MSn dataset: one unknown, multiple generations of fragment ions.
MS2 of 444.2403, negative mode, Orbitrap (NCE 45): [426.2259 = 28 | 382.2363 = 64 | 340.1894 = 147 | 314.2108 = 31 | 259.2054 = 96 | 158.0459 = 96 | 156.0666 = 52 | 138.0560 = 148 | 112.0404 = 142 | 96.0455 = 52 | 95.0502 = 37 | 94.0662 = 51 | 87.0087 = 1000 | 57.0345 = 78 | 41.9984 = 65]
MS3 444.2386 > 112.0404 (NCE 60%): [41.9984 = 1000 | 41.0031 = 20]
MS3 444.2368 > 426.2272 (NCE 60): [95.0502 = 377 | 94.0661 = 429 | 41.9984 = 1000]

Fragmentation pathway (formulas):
C25H34NO6- -(C20H28O4)-> C5H6NO2-
C25H34NO6- -(H2O)-> C25H32NO5-
Question: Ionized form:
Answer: [M-H]-
Question: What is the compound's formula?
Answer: C25H35NO6
Question: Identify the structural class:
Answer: Lipids and lipid-like molecules > Prenol lipids > Sesquiterpenoids
Question: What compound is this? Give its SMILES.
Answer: CC=C(C)C1C=CC2CC(C)CC(C)C2C1C(O)=C1C(=O)NC(CC(C)(O)C(=O)O)C1=O
